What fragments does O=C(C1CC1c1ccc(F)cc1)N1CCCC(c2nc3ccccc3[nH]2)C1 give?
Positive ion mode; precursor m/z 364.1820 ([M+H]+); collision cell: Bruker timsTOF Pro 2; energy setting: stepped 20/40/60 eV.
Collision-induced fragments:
364.1838:100[C22H23FN3O+] 202.1349:17 185.1084:13 173.1085:11 163.0564:13[C10H8FO+] 145.0771:7 145.0456:21[C10H6F+] 135.0613:13[C9H8F+] 133.0769:4 133.0457:3[C9H6F+] 115.0551:8
